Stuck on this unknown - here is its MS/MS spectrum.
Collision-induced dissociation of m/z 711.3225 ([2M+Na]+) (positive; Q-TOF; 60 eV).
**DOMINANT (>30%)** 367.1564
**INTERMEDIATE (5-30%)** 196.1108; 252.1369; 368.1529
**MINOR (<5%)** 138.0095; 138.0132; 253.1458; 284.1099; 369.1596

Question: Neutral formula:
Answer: C18H24N4OS
Question: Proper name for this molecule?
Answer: 1-(2-benzylpiperidin-1-yl)-2-[(4-methyl-4H-1,2,4-triazol-3-yl)sulfanyl]propan-1-one
Question: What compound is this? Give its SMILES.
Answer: CC(Sc1nncn1C)C(=O)N1CCCCC1Cc1ccccc1
